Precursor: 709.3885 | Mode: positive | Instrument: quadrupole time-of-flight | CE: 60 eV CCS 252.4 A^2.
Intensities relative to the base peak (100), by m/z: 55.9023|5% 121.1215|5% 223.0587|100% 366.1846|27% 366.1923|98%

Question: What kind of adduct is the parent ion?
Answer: [2M+Na]+
Question: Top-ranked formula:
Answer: C18H25N5O2
Question: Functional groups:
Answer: alcohol, urea, pyridine, pyrazole
Question: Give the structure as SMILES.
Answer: CC1(C)CC(O)CCN(C(=O)Nc2cc(C)nn2-c2ccccn2)C1
Question: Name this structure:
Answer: 5-hydroxy-3,3-dimethyl-N-[3-methyl-1-(pyridin-2-yl)-1H-pyrazol-5-yl]azepane-1-carboxamide
